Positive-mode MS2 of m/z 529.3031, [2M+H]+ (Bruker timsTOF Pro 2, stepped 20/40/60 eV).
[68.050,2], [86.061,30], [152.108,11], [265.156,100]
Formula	C14H20N2O3
Groups	amide, alcohol, secondary amine, benzene ring, pyrrolidine
Smiles	Cc1ccc(OCCNC(=O)C2CC(O)CN2)cc1
Name	4-hydroxy-N-[2-(4-methylphenoxy)ethyl]pyrrolidine-2-carboxamide
